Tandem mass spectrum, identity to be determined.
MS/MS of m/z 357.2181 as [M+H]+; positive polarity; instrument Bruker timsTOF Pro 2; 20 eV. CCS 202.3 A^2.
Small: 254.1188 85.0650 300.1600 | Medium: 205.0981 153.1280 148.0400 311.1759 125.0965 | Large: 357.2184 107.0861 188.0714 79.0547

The [M+H]+ assignment implies a neutral mass of 357.2181 - 1.0073 = 356.2108 Da.
42 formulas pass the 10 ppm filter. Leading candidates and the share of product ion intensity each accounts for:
C14H28N8OS +0.4 ppm, 94%
C21H28N2O3 +2.3 ppm, 100%
C16H29ClN6O +4.7 ppm, 100%
Equal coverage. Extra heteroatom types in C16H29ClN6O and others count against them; C21H28N2O3 stands (+2.3 ppm, RDBE 9).
Fragment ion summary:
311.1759 C19H23N2O2+, loss of ethanol (C2H6O)
205.0981 C11H13N2O2+, loss of C10H16O
188.0714 C11H10NO2+, loss of C10H19NO
153.1280 C10H17O+, loss of C11H12N2O2
148.0400 C8H6NO2+, loss of C13H23NO
107.0861 C8H11+, loss of C13H18N2O3
79.0547 C6H7+, loss of C15H22N2O3
Fragment-to-structure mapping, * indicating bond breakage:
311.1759 *C1CC(NC(=O)c2ccc(C(=O)NC3CC3)cc2)C12CCCC2
205.0981 *NC(=O)c1ccc(C(=O)NC2CC2)cc1
188.0714 *C(=O)c1ccc(C(=O)NC2CC2)cc1
153.1280 *C1CC(OCC)C12CCCC2
The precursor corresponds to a C21H28N2O3 species with structure CCOC1CC(NC(=O)c2ccc(C(=O)NC3CC3)cc2)C12CCCC2.
